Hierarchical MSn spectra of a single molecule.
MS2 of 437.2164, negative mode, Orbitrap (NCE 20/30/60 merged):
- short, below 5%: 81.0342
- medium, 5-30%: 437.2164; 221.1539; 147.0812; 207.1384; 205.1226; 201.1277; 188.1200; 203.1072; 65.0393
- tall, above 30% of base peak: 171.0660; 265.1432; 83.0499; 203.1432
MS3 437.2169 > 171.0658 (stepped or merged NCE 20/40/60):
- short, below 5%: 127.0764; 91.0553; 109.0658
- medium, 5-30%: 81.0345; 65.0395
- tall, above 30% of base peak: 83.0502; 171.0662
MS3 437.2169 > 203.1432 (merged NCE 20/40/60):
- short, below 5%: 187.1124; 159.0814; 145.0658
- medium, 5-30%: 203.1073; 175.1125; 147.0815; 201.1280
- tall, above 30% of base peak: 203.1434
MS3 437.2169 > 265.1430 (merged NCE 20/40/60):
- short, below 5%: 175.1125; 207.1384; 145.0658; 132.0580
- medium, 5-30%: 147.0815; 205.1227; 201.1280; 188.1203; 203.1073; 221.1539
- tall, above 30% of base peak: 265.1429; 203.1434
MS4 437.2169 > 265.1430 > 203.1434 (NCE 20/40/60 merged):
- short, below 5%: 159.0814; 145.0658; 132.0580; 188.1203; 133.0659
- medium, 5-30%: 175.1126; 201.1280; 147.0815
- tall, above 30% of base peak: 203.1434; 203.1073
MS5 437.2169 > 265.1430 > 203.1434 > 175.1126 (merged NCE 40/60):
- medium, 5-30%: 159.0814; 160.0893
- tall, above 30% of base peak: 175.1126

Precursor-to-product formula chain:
C23H33O8- -(C15H22O4)-> C8H11O4-
C23H33O8- -(C9H14O7)-> C14H19O-
C23H33O8- -(C8H12O4)-> C15H21O4- -(CH2O3)-> C14H19O- -(C2H4)-> C12H15O-
{"adduct": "[M-H]-", "formula": "C23H34O8", "smiles": "C1=C(C(=O)O)C(O)(CO)C2(C)CCCC(C)(C)C2C1OC(=O)C=CC=CC(O)C(C)O"}
